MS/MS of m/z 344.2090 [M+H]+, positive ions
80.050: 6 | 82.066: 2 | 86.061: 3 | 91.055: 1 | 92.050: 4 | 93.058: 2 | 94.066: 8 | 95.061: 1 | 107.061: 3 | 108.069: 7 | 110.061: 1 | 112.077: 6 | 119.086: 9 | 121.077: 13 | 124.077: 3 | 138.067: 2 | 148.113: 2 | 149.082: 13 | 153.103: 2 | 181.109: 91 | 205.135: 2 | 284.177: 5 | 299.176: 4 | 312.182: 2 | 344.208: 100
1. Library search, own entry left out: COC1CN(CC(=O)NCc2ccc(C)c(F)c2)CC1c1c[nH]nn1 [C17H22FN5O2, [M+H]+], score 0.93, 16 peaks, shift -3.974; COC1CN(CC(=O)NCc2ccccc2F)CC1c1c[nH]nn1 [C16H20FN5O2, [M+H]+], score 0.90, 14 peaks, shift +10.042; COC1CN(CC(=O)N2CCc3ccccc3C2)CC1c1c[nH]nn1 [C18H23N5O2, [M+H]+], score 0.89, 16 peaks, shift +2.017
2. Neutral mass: 343.2008
3. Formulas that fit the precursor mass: C16H30N3O3P (-2.2 ppm), C18H25N5O2 (+2.6 ppm), C18H33NOS2 (+4.0 ppm), C17H29NO6 (+6.5 ppm); 28 CHNOPSFCl formulas within 10 ppm
4. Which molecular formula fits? C18H25N5O2
5. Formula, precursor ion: C18H26N5O2+
6. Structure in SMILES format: COC1CN(CC(=O)NCCc2ccccc2C)CC1c1c[nH]nn1
7. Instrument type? Bruker timsTOF Pro 2
8. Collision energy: stepped 20/40/60 eV
9. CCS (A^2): 183.4
